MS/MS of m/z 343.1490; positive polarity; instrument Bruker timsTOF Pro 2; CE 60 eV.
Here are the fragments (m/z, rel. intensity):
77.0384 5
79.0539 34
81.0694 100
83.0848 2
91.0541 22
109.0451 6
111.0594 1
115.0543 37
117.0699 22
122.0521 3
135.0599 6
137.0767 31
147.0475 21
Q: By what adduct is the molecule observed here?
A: [M+H]+
Q: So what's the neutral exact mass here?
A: 342.1413
Q: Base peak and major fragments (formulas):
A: 147.0475 C6H11O2S+; 137.0767 C9H10F+; 135.0599 C9H8F+; 117.0699 C9H9+; 115.0543 C9H7+; 91.0541 C7H7+; 81.0694 C6H9+; 79.0539 C6H7+
Q: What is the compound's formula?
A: C16H23FN2O3S
Q: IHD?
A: 6
Q: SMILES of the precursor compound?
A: Cc1cc(F)ccc1CCNC(=O)NCC1CCS(=O)(=O)CC1
